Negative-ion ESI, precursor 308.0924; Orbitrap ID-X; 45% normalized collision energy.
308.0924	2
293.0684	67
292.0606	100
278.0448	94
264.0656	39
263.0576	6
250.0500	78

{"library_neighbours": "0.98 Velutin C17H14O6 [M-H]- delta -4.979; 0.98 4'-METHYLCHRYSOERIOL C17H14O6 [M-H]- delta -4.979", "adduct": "[M-H]-", "formula": "C18H15NO4", "fragments": "293.0684 C17H11NO4-, 292.0606 C17H10NO4-, 278.0448 C16H8NO4-, 264.0656 C16H10NO3-, 250.0500 C15H8NO3-", "neutral_losses": "CH3 (a methyl radical) to 293.0684", "smiles": "COc1cc2[nH]cc(C(=O)c3ccccc3)c(=O)c2cc1OC"}
